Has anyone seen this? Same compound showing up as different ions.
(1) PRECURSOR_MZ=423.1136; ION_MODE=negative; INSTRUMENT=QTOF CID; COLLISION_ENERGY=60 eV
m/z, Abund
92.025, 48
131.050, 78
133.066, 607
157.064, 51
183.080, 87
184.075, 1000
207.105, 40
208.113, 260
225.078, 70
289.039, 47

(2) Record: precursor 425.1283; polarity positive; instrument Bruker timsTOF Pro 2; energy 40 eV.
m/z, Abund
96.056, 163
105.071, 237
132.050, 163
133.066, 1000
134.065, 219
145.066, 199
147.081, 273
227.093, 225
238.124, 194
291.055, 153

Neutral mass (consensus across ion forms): 424.1209 from 423.1136 as [M-H]-, 424.1210 from 425.1283 as [M+H]+
Formula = C21H20N4O4S
Fragments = from the [M+H]+ precursor, 238.124 C16H16NO+; 147.081 C10H11O+; 145.066 C10H9O+; 133.066 C9H9O+; 105.071 C8H9+
Smiles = O=C(COc1ccc2c(c1)CCC2)Nc1ccc(S(=O)(=O)Nc2ncccn2)cc1
